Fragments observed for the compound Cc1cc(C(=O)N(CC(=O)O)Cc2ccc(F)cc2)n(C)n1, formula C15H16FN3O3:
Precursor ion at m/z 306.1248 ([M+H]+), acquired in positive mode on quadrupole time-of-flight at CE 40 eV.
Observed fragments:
  Ion m/z      Int. annotation
=============================
   81.046         4
   83.030         4
   95.061         2   C5H7N2+
   96.069         9   C5H8N2+
   97.077         8   C5H9N2+
  109.046       100    C7H6F+
  109.077         2
  123.056        22
  125.072         4
  152.083        28
CCS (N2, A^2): 169.6
